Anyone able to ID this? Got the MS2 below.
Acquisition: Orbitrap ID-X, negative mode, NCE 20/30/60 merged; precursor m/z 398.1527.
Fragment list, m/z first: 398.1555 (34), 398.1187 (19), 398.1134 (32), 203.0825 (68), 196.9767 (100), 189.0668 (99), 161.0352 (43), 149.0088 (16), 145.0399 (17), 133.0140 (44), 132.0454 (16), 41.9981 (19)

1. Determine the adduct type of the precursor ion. [M-H]-
2. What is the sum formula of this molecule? C21H22FN3O4
3. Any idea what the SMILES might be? CCn1c(=O)c2ccccc2n(CC(=O)NC(C)c2cc(F)ccc2OC)c1=O
